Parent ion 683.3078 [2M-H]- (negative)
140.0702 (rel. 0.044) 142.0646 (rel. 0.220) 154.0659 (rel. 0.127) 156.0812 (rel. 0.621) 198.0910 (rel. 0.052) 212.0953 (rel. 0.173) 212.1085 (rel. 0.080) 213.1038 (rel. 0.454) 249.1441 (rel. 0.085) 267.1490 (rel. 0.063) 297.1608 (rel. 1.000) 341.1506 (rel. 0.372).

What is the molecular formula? C19H22N2O4. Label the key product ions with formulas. 297.1608 C18H21N2O2-; 213.1038 C13H13N2O-; 156.0812 C11H10N-. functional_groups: carboxylic acid; amide; benzene ring. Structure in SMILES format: Cn1c(C(=O)N(CC(=O)O)C2CCOCC2)ccc1-c1ccccc1. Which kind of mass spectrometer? Bruker timsTOF Pro 2. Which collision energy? 60 eV. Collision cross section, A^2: 264.7.
